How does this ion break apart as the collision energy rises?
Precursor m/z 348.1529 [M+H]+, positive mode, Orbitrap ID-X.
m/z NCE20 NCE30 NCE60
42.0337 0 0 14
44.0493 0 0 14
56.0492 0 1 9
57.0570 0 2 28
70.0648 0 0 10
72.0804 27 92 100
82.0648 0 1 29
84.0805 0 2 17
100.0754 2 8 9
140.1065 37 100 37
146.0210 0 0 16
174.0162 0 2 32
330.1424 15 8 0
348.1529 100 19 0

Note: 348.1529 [C15H21F3N3O3+] is the top peak at low CE, replaced by 72.0804 [C4H10N+] once the energy is high.
fragments	330.1424 C15H19F3N3O2+, 174.0162 C7H3F3NO+, 146.0210 C6H3F3N+, 140.1065 C8H14NO+, 84.0805 C5H10N+, 82.0648 C5H8N+, 72.0804 C4H10N+, 57.0570 C3H7N+
formula	C15H20F3N3O3
smiles	CC1COCC(CO)(CNC(=O)c2ccnc(C(F)(F)F)c2)N1C
